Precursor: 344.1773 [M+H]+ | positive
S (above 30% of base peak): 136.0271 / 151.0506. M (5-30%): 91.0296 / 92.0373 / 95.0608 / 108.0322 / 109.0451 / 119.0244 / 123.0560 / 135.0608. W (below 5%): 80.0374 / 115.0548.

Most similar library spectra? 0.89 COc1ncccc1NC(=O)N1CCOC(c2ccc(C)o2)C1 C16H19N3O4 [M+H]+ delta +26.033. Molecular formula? C19H22FN3O2. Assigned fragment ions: 151.0506 C7H7N2O2+; 136.0271 C6H4N2O2+; 119.0244 C6H3N2O+; 109.0451 C7H6F+; 108.0322 C5H4N2O+; 95.0608 C5H7N2+; 92.0373 C5H4N2+; 91.0296 C5H3N2+. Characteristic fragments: 109.0451 = fluorobenzyl. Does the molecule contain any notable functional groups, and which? methoxy; urea; benzene ring; pyridine; piperidine; aryl fluoride. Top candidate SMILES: O(C)c1ncccc1NC(=O)N1CCC(Cc2cccc(F)c2)CC1. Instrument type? Bruker timsTOF Pro 2. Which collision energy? 60 eV. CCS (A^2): 191.9.
